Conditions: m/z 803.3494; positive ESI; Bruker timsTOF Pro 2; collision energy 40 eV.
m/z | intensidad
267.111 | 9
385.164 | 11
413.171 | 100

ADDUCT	[2M+Na]+
FORMULA	C21H22N6O2
PRECURSOR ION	C42H44N12NaO4+
FRAGMENTS	413.171 C21H22N6NaO2+; 267.111 C14H16N2NaO2+
GROUPS	amide; benzene ring; pyrrolidine
SMILES	CC1(C(=O)NCc2nnnn2-c2ccccc2)CCCN1C(=O)c1ccccc1
NAME	1-benzoyl-2-methyl-N-[(1-phenyl-1H-1,2,3,4-tetrazol-5-yl)methyl]pyrrolidine-2-carboxamide
